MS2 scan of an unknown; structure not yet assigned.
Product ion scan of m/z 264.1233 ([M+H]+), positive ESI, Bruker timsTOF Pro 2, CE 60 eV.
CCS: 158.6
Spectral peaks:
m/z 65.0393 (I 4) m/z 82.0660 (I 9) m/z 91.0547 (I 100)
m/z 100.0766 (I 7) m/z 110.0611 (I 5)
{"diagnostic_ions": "91.0547 = benzyl/tropylium", "formula": "C14H17NO4", "groups": "carboxylic acid; amide; alcohol; benzene ring; piperidine", "smiles": "c1cccc(CC(=O)N2CCCC(O)(C(=O)O)C2)c1"}
